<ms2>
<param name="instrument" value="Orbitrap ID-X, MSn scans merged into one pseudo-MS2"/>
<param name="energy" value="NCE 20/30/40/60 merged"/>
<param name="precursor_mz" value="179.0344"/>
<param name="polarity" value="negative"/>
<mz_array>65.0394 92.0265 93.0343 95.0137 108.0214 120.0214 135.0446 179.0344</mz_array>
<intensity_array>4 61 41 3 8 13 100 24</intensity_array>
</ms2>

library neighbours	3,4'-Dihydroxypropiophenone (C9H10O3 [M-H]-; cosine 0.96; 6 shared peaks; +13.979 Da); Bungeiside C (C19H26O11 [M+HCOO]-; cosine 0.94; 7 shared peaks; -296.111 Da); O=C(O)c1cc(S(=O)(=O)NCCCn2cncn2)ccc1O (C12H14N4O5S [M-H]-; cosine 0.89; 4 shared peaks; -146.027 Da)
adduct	[M-H]-
neutral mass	180.0423
formula	C9H8O4
fragments	135.0446 C8H7O2-, 120.0214 C7H4O2-, 108.0214 C6H4O2-, 93.0343 C6H5O-, 92.0265 C6H4O-, 65.0394 C5H5-
neutral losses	CO2 (carbon dioxide) to 135.0446
class	Organooxygen compounds / Carbonyl compounds
groups	carboxylic acid, ketone, phenol, benzene ring
smiles	O=C(O)c1cc(C(C)=O)ccc1O
name	5-Acetylsalicylic acid
